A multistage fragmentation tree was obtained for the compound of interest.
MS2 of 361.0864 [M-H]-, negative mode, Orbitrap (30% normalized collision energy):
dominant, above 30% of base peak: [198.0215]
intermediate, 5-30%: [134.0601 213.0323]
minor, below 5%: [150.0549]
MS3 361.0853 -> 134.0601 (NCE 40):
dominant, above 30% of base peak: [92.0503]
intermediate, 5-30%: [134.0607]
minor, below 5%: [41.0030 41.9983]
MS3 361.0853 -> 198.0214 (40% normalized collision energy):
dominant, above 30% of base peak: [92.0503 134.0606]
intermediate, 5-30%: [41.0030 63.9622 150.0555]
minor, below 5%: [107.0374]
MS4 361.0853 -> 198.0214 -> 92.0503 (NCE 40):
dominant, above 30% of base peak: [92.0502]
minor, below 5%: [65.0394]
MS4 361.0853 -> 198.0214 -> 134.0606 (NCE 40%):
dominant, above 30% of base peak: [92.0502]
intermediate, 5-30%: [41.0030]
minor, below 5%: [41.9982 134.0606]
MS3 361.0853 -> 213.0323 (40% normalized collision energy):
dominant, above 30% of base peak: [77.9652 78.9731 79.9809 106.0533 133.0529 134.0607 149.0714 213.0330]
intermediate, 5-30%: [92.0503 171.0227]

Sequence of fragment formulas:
C17H17N2O5S- -(C9H9NO4S)-> C8H8NO-
C17H17N2O5S- -(C9H8O2)-> C8H9N2O3S-
Question: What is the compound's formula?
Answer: C17H18N2O5S
Question: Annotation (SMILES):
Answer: CC(=O)Nc1ccc(S(=O)(=O)NC(Cc2ccccc2)C(=O)O)cc1
